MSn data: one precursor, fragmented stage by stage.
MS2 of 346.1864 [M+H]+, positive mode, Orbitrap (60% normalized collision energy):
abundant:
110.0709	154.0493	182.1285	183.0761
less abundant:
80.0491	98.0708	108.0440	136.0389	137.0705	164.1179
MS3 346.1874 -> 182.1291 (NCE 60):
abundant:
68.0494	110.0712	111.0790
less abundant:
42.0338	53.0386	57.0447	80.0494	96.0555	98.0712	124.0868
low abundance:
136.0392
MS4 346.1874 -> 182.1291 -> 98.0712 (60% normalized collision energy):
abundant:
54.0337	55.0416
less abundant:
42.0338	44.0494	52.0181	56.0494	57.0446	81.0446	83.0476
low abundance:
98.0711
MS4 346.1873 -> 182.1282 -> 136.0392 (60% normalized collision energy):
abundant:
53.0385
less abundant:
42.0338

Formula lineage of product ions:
C17H24N5O3+ -(C8H8N2O2)-> C9H16N3O+ -(C5H8O)-> C4H8N3+
Formula	C17H23N5O3
Smiles	Cc1nn(C)c(=O)c(C(=O)Nc2cc(C3CCCOC3)nn2C)c1C
